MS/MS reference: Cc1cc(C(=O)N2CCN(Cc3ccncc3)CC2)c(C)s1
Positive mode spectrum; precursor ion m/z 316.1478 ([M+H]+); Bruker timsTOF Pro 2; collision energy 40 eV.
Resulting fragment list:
mass,RelativeIntensity
139.022,100
80.050,20
111.027,10
106.066,3
Ion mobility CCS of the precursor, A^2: 190.2
